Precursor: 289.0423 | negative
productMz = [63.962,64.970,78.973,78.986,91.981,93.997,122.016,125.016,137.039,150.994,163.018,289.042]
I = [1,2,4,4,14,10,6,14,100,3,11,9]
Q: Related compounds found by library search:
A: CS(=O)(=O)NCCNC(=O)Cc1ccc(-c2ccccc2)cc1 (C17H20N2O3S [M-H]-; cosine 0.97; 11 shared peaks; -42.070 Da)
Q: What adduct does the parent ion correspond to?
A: [M-H]-
Q: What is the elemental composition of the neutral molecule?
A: C11H15ClN2O3S
Q: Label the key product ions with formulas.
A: 163.018 C4H7N2O3S-; 137.039 C3H9N2O2S-; 125.016 C7H6Cl-; 93.997 CH4NO2S-; 91.981 CH2NO2S-
Q: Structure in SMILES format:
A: CS(=O)(=O)NCCNC(=O)Cc1ccccc1Cl
Q: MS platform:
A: Bruker timsTOF Pro 2
Q: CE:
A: stepped 20/40/60 eV
Q: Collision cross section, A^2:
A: 163.5
